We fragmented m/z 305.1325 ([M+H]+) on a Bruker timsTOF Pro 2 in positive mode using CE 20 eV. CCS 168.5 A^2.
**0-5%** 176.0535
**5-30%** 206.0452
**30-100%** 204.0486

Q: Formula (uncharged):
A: C16H20N2O2S
Q: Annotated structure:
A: C1COCCC1NC(=O)c1c(-n2cccc2)sc(C)c1C
